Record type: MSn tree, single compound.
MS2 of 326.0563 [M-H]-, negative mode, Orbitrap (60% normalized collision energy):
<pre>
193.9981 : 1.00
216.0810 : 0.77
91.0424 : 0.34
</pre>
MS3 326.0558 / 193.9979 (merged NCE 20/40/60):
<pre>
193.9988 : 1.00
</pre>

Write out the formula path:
C16H12ClF3NO-, minus C9H8O gives C7H4ClF3N-
Q: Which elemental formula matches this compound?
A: C16H13ClF3NO
Q: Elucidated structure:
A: O=C(CCc1ccccc1)Nc1cc(C(F)(F)F)ccc1Cl
